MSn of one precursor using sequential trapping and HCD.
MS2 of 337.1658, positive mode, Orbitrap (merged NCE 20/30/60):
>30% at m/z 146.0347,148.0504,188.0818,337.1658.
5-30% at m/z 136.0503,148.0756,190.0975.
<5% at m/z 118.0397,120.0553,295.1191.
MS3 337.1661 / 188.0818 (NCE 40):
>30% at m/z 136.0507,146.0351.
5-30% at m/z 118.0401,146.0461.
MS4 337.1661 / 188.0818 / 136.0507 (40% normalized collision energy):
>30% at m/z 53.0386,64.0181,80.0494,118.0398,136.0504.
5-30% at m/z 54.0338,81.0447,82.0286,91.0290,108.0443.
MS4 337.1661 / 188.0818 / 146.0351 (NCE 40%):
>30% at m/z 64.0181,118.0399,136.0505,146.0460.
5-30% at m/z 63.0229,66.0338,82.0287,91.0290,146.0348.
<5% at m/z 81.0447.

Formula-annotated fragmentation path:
C19H21N4O2+, minus C9H11NO gives C10H10N3O+, minus C4H4 gives C6H6N3O+
C19H21N4O2+, minus C9H11NO gives C10H10N3O+, minus C3H6 gives C7H4N3O+
Precursor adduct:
[M+H]+
What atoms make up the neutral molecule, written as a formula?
C19H20N4O2
Structure, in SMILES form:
CC(C)n1ncc2cc(C(=O)N3CCc4ccc(O)cc4C3)cnc21
